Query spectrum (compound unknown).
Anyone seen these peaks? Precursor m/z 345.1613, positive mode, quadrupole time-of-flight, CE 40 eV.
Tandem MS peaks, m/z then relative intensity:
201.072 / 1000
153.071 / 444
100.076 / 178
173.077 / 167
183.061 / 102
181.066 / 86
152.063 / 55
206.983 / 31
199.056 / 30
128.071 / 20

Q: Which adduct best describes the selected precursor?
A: [M+H]+
Q: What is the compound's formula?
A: C19H21FN2O3
Q: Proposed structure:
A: c1cccc(CNC(=O)C(C)(C)NC(C)=O)c1Oc1ccccc1F
